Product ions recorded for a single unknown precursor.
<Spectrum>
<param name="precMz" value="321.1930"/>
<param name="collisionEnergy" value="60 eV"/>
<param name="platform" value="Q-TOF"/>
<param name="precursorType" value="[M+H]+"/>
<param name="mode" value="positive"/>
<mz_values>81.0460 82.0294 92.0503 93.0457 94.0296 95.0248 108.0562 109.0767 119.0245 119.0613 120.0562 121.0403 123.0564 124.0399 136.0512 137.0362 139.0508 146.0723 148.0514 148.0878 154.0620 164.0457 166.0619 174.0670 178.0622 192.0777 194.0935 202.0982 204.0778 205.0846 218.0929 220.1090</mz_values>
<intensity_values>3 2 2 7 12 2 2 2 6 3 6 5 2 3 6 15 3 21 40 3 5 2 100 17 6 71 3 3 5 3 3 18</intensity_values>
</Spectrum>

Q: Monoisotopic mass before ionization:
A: 320.1848
Q: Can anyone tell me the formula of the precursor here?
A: C16H25N4O3+
Q: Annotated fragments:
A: 220.1090 C11H14N3O2+; 192.0777 C9H10N3O2+; 174.0670 C9H8N3O+; 166.0619 C7H8N3O2+; 148.0514 C7H6N3O+; 146.0723 C8H8N3+; 137.0362 C6H5N2O2+; 93.0457 C5H5N2+
Q: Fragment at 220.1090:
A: C11H14N3O2+
Q: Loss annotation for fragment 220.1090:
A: C5H11NO
Q: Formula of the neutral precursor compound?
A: C16H24N4O3
Q: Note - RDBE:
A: 7
Q: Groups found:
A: ester, amide, aniline nitrogen, piperidine, pyrimidine
Q: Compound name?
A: ethyl 4-methyl-2-(4-propanamidopiperidin-1-yl)pyrimidine-5-carboxylate
Q: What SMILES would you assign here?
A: CCOC(=O)c1cnc(N2CCC(NC(=O)CC)CC2)nc1C
